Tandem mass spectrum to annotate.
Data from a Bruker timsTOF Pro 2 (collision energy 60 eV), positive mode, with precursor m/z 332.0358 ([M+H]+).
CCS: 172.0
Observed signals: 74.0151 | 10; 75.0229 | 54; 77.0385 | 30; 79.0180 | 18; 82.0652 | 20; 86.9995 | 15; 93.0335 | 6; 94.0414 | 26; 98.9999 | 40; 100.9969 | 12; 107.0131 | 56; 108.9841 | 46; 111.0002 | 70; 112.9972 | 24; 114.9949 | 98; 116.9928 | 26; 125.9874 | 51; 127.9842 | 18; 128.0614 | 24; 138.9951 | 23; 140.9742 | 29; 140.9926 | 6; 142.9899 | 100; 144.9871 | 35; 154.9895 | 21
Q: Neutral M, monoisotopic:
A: 331.0281
Q: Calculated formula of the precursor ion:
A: C13H15ClNO5S+
Q: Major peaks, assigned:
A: 111.0002 C6H4Cl+; 108.9841 C6H2Cl+; 75.0229 C6H3+
Q: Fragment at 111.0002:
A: C6H4Cl+
Q: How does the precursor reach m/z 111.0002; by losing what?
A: C7H11NO5S
Q: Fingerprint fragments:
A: 77.0385 = phenyl
Q: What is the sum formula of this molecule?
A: C13H14ClNO5S
Q: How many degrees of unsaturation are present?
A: 7
Q: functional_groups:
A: carboxylic acid, sulfonamide, benzene ring, aryl chloride, alkyne
Q: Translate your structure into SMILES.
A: CC#CCN(C)S(=O)(=O)c1ccc(OCC(=O)O)c(Cl)c1
Q: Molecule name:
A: 2-{4-[(but-2-yn-1-yl)(methyl)sulfamoyl]-2-chlorophenoxy}acetic acid
